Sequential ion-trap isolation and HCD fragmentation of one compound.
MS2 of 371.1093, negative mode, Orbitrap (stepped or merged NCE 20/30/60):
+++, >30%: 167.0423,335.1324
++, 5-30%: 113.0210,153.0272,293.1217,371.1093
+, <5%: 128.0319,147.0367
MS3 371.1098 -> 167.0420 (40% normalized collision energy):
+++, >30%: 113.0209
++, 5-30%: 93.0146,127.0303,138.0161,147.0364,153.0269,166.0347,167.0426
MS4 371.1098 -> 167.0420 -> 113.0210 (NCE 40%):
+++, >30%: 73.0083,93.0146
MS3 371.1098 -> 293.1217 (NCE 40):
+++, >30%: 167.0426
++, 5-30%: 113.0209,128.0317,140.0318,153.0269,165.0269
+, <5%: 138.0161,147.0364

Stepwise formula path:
C16H18ClF2N4O2- -(C8H13ClN2O2)-> C8H5F2N2- -(C2H2N2)-> C6H3F2-
C16H18ClF2N4O2- -(C2H3ClO)-> C14H15F2N4O-
{"adduct": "[M+Cl]-", "formula": "C16H18F2N4O2", "smiles": "CC(=O)N1CCC(NC(=O)Cn2cnc3cc(F)c(F)cc32)CC1"}
